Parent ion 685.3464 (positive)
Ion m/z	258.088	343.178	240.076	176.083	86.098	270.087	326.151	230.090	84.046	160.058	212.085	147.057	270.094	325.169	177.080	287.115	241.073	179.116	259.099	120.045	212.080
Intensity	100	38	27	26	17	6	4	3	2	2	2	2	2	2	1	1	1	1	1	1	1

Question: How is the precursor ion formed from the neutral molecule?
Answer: [2M+H]+
Question: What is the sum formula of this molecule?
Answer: C18H22N4O3
Question: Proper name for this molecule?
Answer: 1-(2-methylpropyl)-5-oxo-N-[(4-oxo-3,4-dihydroquinazolin-2-yl)methyl]pyrrolidine-3-carboxamide
Question: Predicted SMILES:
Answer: O=C(NCc1nc2ccccc2c(=O)[nH]1)C1CC(=O)N(CC(C)C)C1
Question: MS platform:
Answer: Bruker timsTOF Pro 2
Question: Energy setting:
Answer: 60 eV
Question: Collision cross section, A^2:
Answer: 250.6
